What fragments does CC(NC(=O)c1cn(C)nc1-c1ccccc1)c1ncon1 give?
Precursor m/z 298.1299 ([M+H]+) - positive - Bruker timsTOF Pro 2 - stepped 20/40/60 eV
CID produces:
msms = [(298.1300, 21), (185.0713, 100), (171.0552, 3), (159.0922, 5), (144.0451, 9), (142.0527, 8), (130.0657, 3), (130.0293, 2), (128.0561, 4), (116.0498, 10), (104.0494, 4), (103.0543, 2), (89.0386, 2), (82.0286, 3), (77.0392, 4)]
CCS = 170.6
